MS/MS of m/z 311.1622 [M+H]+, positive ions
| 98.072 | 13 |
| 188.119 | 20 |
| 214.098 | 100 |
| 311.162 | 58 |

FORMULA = C16H18N6O
FRAGMENTS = 214.098 C12H12N3O+; 188.119 C11H14N3+; 98.072 C4H8N3+
RDBE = 11
SMILES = Cc1ccccc1-c1cc(NC(=O)Nc2cnn(C)c2)n(C)n1
NAME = 1-(1-methyl-1H-pyrazol-4-yl)-3-[1-methyl-3-(2-methylphenyl)-1H-pyrazol-5-yl]urea
INSTRUMENT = Bruker timsTOF Pro 2
COLLISION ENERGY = 20 eV
CCS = 180.2
